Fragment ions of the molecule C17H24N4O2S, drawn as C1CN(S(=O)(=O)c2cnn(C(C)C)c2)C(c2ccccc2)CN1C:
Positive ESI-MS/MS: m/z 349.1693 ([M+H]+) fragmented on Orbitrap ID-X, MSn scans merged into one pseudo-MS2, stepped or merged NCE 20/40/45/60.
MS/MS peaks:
intense: m/z 130.9908 134.0963 146.0963 173.0380 349.1692
moderate: m/z 83.0239 91.0541 95.0351 118.0650 119.0729 130.0650 131.0728 132.0807 133.0885 144.0806 216.0804
